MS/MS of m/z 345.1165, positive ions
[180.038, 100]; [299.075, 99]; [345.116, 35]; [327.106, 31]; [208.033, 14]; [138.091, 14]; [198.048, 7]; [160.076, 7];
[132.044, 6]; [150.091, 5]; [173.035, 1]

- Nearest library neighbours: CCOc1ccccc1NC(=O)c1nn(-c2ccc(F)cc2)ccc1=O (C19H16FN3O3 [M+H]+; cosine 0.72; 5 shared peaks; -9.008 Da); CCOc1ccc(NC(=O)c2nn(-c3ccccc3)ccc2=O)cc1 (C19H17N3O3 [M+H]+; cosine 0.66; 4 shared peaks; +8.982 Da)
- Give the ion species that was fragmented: [M+H]+
- Possible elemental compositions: C14H15F3N4O3 (-1.2 ppm), C13H19F3O7 (+2.7 ppm), C19H20O4S (+2.9 ppm); 42 CHNOPSFCl formulas within 5 ppm
- Formula: C14H15F3N4O3
- Losses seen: H2O (water) to 327.106, C2H6O (ethanol) to 299.075
- Top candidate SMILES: c1cccc(NC(=O)Cn2nc(C(F)(F)F)n(C)c2=O)c1OCC
- Instrument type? Orbitrap ID-X
- Collision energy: NCE 20%
